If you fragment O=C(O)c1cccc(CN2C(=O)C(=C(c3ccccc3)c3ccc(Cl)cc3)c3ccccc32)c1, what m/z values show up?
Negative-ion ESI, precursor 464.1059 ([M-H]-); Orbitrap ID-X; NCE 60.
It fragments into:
strong (>30%): 330.0677 [C21H13ClNO-]
medium (5-30%): 328.0519 [C21H11ClNO-] 199.0313 192.0802
